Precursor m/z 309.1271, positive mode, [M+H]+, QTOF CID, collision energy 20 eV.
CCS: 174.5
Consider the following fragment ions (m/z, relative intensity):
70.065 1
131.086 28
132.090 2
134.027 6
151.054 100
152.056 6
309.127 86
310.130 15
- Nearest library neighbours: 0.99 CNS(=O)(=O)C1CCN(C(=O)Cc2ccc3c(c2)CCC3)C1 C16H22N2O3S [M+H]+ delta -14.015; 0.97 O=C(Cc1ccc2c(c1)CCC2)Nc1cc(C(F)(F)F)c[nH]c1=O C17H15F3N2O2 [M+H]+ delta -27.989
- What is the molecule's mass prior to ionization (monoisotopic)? 308.1195
- Formulas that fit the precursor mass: C15H20N2O3S (+1.2 ppm), C10H15F3N6O2 (-3.4 ppm), C10H21ClN6OS (+3.9 ppm), C8H20F3N4O3P (-8.7 ppm), C9H20ClF3N4O2 (-9.3 ppm); 43 CHNOPSFCl formulas within 10 ppm
- Elemental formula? C15H20N2O3S
- Which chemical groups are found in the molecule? amide; sulfonamide; benzene ring; pyrrolidine
- SMILES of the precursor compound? NS(=O)(=O)C1CCN(C(=O)Cc2ccc3c(c2)CCC3)C1
- Identify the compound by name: 1-[2-(2,3-dihydro-1H-inden-5-yl)acetyl]pyrrolidine-3-sulfonamide
